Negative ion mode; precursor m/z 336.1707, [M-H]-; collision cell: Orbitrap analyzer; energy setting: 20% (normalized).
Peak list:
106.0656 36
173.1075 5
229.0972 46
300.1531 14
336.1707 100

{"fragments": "229.0972 C13H13N2O2-, 173.1075 C11H13N2-, 106.0656 C7H8N-", "formula": "C20H23N3O2", "rdbe": "11", "smiles": "Cc1ccc(N2CCC(NC(=O)Nc3ccccc3C)C2=O)cc1C", "name": "3-[1-(3,4-DIMETHYLPHENYL)-2-OXOPYRROLIDIN-3-YL]-1-(2-METHYLPHENYL)UREA"}
